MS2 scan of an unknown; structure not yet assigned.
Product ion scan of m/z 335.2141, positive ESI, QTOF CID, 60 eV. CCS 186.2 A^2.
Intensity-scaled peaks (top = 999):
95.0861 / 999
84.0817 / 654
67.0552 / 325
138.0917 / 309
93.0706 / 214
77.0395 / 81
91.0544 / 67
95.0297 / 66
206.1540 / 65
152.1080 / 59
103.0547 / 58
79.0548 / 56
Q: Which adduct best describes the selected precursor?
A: [M+H]+
Q: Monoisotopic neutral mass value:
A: 334.2057
Q: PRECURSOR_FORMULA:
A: C19H28FN2O2+
Q: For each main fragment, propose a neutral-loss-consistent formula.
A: 95.0861 C7H11+; 84.0817 C5H10N+; 67.0552 C5H7+
Q: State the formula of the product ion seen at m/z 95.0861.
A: C7H11+
Q: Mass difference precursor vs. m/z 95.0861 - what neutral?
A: C12H17FN2O2
Q: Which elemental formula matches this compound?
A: C19H27FN2O2
Q: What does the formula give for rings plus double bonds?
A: 7
Q: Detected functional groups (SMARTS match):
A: amide, primary amine, benzene ring, pyrrolidine, aryl fluoride
Q: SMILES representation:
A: NCC1CCC(C(=O)N2CCCC2COc2ccc(F)cc2)CC1
